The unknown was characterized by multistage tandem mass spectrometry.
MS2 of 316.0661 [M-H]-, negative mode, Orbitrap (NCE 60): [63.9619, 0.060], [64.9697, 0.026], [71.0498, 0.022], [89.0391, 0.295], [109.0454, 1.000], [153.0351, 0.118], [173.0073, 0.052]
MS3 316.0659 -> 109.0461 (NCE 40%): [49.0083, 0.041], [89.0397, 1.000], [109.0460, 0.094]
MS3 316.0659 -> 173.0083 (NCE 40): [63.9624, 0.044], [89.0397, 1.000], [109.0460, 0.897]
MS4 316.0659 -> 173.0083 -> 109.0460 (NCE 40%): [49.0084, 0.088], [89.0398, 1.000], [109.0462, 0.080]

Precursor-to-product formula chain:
C13H15FNO5S- -(C6H9NO5S)-> C7H6F-
C13H15FNO5S- -(C6H9NO3)-> C7H6FO2S- -(O2S)-> C7H6F-
1. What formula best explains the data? C13H16FNO5S
2. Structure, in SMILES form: CCC1(O)CN(S(=O)(=O)c2cc(C(=O)O)cc(F)c2C)C1
